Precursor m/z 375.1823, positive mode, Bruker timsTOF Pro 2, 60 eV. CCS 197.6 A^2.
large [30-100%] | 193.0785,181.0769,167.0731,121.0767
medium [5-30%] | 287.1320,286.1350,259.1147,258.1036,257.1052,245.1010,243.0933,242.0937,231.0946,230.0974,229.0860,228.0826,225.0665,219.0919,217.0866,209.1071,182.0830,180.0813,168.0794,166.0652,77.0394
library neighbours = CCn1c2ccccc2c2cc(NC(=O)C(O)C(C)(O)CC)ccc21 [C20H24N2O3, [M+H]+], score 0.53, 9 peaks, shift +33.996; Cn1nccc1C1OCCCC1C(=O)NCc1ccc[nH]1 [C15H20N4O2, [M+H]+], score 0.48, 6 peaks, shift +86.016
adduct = [M+H]+
formula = C22H22N4O2
fragments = 193.0785 C13H9N2+; 181.0769 C12H9N2+; 180.0813 C13H10N+; 167.0731 C12H9N+; 121.0767 C7H9N2+
smiles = CCN1CC(=Cc2cc3n(n2)CCC3)c2nc3ccccc3c(C(=O)O)c2C1
